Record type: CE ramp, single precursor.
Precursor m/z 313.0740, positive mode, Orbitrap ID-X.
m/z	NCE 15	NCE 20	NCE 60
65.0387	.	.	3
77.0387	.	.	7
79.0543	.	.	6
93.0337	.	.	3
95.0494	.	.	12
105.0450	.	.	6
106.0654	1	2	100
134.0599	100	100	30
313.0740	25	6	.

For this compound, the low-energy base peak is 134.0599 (C8H8NO+) and the high-energy base peak is 106.0654 (C7H8N+).
Q: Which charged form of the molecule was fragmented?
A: [M+H]+
Q: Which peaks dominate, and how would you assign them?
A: 134.0599 C8H8NO+, 106.0654 C7H8N+
Q: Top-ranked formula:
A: C17H13ClN2O2
Q: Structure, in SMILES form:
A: CN(C(=O)Oc1ccnc2cc(Cl)ccc12)c1ccccc1
